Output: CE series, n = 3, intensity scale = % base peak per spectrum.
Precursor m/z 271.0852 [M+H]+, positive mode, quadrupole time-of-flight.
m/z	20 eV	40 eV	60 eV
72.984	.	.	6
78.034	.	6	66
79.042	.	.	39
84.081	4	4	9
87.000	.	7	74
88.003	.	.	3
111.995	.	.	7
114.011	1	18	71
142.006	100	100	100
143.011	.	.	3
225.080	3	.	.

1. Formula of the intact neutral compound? C12H15ClN2O3
2. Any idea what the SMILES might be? Cn1cc(Cl)cc1C(=O)N1CCCCC1C(=O)O
